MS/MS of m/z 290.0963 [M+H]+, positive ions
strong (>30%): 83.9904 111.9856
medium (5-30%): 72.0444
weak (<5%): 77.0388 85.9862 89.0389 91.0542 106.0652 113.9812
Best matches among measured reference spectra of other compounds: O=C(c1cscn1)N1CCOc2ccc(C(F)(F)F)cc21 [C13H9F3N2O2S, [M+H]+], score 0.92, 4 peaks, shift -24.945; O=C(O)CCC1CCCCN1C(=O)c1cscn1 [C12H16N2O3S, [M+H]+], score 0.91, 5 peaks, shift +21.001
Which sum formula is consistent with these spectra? C14H15N3O2S
Marker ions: 77.0388 = phenyl
What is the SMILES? Cc1ccc(NC(=O)c2cscn2)cc1C(=O)N(C)C
Which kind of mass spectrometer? Bruker timsTOF Pro 2
Which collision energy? 60 eV
Collision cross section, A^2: 168.8
